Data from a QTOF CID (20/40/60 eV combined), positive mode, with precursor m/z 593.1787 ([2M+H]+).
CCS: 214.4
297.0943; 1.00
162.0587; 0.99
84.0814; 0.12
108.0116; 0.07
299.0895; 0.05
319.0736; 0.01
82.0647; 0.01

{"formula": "C10H20N2O4S2", "precursor_ion": "C20H41N4O8S4+", "fragments": "162.0587 C6H12NO2S+, 108.0116 C2H6NO2S+, 84.0814 C5H10N+", "diagnostic_ions": "84.0814 = tetrahydropyridinium (piperidine type)", "smiles": "CC1(S(=O)(=O)NC2CCCN(S(C)(=O)=O)C2)CC1"}
